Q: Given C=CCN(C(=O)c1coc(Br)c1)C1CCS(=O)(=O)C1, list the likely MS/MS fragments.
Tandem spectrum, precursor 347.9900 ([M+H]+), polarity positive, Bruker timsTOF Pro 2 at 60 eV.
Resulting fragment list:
# major, > 30 %
116.9342 [C3H2Br+], 144.9287 [C4H2BrO+], 172.9238 [C5H2BrO2+]
CCS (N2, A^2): 166.7
